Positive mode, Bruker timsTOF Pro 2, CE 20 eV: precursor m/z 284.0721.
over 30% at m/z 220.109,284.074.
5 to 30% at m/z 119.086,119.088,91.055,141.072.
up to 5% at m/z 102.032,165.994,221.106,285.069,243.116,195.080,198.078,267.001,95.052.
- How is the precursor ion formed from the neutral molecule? [M+Na]+
- What's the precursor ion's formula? C14H15NNaO2S+
- m/z 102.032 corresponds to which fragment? C5H5NNa+
- MolecularFormula: C14H15NO2S
- Assigned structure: S(=O)(=O)(Cc1cc(C)ccc1C)c1ccccn1
